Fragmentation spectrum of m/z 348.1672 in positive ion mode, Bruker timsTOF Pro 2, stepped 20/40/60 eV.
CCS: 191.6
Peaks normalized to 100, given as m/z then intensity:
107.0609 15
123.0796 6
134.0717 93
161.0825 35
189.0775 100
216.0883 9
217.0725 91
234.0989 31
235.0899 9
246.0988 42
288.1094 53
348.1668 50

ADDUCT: [M+H]+
FORMULA: C16H21N5O4
SMILES: CCCOC(=O)CCNC(=O)c1cc(=O)n(-c2nc(C)cc(C)n2)[nH]1
NAME: propyl 3-{[1-(4,6-dimethylpyrimidin-2-yl)-5-oxo-2,5-dihydro-1H-pyrazol-3-yl]formamido}propanoate
